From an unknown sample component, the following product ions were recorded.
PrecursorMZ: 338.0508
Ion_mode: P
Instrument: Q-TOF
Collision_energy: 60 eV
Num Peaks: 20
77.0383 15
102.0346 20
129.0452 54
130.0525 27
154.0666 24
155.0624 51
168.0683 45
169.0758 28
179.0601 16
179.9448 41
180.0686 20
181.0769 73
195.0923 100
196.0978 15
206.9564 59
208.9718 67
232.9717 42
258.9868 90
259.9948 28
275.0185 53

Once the [M+H]+ adduct is accounted for, M = 338.0508 - 1.0073 = 337.0435 Da.
The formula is C14H16BrN3O2 (+2.8 ppm, RDBE 8).
Sub-formulas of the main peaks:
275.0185 C13H12BrN2+, loss of CH5NO2
258.9868 C12H8BrN2+, loss of C2H9NO2
208.9718 C8H6BrN2+, loss of C6H11NO2
206.9564 C8H4BrN2+, loss of C6H13NO2
195.0923 C13H11N2+, loss of CH6BrNO2
181.0769 C12H9N2+, loss of C2H8BrNO2
129.0452 C8H5N2+, loss of C6H12BrNO2
Fragmentation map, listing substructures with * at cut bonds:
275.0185 *CC1(*)CCCN(c2ccc(C#N)cc2Br)C1
258.9868 *C1(*)CCCN(c2ccc(C#N)cc2Br)C1
Solution: 2-[1-(2-bromo-4-cyanophenyl)-3-hydroxypiperidin-3-yl]acetamide (C14H16BrN3O2), SMILES N#Cc1ccc(N2CCCC(O)(CC(N)=O)C2)c(Br)c1.
